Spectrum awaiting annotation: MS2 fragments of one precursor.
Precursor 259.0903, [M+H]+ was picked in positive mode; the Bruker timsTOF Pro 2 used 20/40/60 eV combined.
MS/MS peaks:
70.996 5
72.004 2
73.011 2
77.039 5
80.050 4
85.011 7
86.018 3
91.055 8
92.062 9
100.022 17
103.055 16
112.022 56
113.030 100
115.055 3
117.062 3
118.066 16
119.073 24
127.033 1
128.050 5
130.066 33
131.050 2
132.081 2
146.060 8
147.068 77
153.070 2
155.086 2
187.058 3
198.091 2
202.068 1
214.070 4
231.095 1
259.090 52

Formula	C14H14N2OS
Smiles	Cc1ncsc1CNC(=O)C1Cc2ccccc21
